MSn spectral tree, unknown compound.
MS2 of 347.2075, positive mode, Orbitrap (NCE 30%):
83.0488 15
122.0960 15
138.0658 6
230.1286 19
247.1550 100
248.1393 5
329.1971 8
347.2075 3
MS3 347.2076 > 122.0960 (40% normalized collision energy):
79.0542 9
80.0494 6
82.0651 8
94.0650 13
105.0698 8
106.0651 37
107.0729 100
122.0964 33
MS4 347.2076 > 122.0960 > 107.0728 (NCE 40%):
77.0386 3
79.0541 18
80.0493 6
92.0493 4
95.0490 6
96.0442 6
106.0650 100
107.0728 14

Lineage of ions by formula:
C18H27N4O3+ -(C10H15N3O3)-> C8H12N+ -(CH3)-> C7H9N+
Adduct: [M+H]+
Formula: C18H26N4O3
Smiles: COc1ccnc(NCC23CC(NC(=O)C4CC4C)(C2)C(C)(C)O3)n1
